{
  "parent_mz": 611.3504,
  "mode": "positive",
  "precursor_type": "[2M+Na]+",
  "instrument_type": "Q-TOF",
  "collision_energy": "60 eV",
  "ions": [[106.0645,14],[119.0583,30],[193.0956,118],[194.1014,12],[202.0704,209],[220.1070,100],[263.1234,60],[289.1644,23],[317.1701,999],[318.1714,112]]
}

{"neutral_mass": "294.1804", "precursor_ion": "C26H44N12NaO4+", "fragments": "317.1701 C13H22N6NaO2+, 202.0704 C7H9N5NaO+, 193.0956 C8H14N2NaO2+", "formula": "C13H22N6O2", "rdbe": "6", "groups": "urea", "name": "N-{[1-(cyclopropylmethyl)-1H-1,2,3,4-tetrazol-5-yl]methyl}-3-methyl-1,4-oxazepane-4-carboxamide", "smiles": "CC1COCCCN1C(=O)NCc1nnnn1CC1CC1"}
